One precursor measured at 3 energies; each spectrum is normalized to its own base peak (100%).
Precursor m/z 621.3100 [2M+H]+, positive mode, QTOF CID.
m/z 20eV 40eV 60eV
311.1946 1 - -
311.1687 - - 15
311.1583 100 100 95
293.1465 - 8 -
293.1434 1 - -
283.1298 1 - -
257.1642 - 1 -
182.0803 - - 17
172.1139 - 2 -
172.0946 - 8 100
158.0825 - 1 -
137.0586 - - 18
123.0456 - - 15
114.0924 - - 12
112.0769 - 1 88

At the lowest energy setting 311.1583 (C13H22F3N2O3+) is the base peak; at the highest, 172.0946 (C6H13F3NO+) is.
Q: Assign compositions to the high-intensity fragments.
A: 311.1583 C13H22F3N2O3+; 182.0803 C9H12NO3+; 172.0946 C6H13F3NO+; 137.0586 C8H9O2+; 114.0924 C6H12NO+; 112.0769 C6H10NO+
Q: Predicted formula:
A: C13H21F3N2O3
Q: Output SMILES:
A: CC(C)C(NC(=O)C1CCCCC(=O)N1)C(O)C(F)(F)F
